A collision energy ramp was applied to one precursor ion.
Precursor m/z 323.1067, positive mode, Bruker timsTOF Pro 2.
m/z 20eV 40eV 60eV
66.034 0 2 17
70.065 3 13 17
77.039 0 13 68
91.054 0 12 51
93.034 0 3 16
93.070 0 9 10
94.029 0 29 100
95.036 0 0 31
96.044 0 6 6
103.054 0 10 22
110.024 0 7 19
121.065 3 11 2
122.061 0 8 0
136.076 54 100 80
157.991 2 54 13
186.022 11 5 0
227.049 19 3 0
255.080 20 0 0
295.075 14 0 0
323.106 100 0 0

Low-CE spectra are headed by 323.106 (C15H19N2O4S+); high-CE spectra are headed by 94.029 (C5H4NO+).
{"adduct": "[M+H]+", "fragments": "295.075 C13H15N2O4S+; 255.080 C11H15N2O3S+; 227.049 C9H11N2O3S+; 186.022 C7H8NO3S+; 157.991 C5H4NO3S+; 136.076 C8H10NO+; 121.065 C8H9O+; 103.054 C8H7+", "formula": "C15H18N2O4S", "smiles": "CCOc1ccc(S(=O)(=O)N2CCCC2c2ccco2)cn1"}
